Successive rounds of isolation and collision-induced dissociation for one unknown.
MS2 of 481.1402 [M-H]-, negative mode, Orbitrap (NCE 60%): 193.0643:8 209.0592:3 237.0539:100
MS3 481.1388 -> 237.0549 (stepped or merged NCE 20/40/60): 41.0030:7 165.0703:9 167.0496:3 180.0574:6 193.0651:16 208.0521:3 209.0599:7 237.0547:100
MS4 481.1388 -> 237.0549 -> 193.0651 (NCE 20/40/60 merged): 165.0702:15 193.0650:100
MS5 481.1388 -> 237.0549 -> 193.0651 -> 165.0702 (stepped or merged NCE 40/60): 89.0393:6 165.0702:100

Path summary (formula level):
C28H21N2O6- -(C13H12N2O3)-> C15H9O3- -(CO2)-> C14H9O- -(CO)-> C13H9-
formula: C28H22N2O6
class: Phenylpropanoids and polyketides > Neoflavonoids > Neoflavones
smiles: O=C(COc1ccc2c(-c3ccccc3)cc(=O)oc2c1)NC(Cc1c[nH]c2ccccc12)C(=O)O
